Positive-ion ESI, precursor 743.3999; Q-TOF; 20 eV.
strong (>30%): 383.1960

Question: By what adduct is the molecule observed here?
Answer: [2M+Na]+
Question: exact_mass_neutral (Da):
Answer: 360.2049
Question: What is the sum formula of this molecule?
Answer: C20H28N2O4
